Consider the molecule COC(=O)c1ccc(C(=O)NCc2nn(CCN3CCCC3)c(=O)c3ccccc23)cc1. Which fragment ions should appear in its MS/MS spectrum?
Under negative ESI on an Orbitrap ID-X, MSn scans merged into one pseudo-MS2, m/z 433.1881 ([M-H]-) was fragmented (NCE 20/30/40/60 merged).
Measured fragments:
big peaks [>30%] at m/z 102.0348, 433.1882.
mid-size peaks [5-30%] at m/z 121.0289, 207.0689, 242.1297, 266.0822, 406.1773.
small peaks [<5%] at m/z 415.1784.
